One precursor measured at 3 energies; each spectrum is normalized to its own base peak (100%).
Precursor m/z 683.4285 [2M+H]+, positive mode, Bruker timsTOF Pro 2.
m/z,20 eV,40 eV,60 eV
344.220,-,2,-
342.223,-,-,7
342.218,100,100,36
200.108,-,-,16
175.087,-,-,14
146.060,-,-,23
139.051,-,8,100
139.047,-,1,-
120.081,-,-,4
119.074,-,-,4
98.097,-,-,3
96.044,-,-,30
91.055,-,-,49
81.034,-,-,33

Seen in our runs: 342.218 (C20H28N3O2+) tops the low-energy scan, 139.051 (C6H7N2O2+) tops the high-energy scan.
Question: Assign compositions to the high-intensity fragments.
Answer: 342.218 C20H28N3O2+; 200.108 C13H14NO+; 175.087 C10H11N2O+; 146.060 C9H8NO+; 139.051 C6H7N2O2+; 96.044 C5H6NO+; 91.055 C7H7+; 81.034 C5H5O+
Question: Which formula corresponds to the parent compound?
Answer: C20H27N3O2
Question: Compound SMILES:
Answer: CC1CCN(Cc2ccc(CNC(=O)NCc3ccco3)cc2)CC1
